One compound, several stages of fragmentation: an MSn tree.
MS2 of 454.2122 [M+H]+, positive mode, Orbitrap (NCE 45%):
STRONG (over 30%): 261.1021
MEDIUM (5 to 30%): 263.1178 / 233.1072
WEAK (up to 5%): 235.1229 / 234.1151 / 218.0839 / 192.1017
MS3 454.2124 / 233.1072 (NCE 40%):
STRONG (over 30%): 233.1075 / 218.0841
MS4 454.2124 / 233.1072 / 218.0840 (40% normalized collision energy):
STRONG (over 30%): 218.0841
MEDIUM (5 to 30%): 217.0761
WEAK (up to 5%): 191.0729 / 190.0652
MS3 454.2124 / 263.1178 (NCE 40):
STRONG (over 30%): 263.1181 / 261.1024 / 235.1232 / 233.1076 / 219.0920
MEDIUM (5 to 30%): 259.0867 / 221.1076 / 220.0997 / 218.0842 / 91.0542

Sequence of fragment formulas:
C28H28N3O3+, minus C12H15NO3 gives C16H13N2+, minus CH3 gives C15H10N2+
C28H28N3O3+, minus C11H13NO2 gives C17H15N2O+
Empirical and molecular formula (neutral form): C28H27N3O3. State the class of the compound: Organoheterocyclic compounds > Pyrroles > Substituted pyrroles. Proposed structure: c12cc(OC)c(OC)cc1CCN(C(=O)C=Cc1c(-c3ccccc3)n(C)c3ncccc13)C2. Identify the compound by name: SIS3 free base.
